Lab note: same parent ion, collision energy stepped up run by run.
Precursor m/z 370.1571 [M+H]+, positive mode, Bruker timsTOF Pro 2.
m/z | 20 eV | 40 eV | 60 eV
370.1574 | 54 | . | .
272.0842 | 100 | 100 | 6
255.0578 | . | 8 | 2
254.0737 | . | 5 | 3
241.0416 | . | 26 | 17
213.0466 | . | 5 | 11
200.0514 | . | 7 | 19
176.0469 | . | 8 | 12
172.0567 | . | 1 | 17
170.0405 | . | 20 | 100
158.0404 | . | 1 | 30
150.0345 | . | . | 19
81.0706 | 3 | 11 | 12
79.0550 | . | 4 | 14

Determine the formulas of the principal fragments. 272.0842 C14H11FN3O2+; 241.0416 C13H6FN2O2+; 213.0466 C12H6FN2O+; 81.0706 C6H9+. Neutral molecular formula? C20H20FN3O3. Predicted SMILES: C1CC(NC(=O)c2cc(-c3ccc(F)cc3)nc3onc(C)c23)CCC1O.
